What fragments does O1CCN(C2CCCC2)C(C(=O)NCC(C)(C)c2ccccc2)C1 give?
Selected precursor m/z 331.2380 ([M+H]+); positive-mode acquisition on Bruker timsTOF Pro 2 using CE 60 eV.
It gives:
86.0603[100]
154.1234[27]
91.0544[14]
